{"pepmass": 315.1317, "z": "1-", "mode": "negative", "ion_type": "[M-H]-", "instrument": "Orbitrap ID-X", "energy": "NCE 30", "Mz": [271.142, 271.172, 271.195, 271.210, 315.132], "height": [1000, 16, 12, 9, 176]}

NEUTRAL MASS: 316.1399
FORMULA: C15H19F3N2O2
SMILES: CCN1CCN(Cc2ccc(C(=O)O)cc2C(F)(F)F)CC1
